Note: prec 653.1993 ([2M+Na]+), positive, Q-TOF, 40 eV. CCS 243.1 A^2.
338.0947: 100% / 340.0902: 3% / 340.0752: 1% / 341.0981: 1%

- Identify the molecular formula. C16H17N3O2S
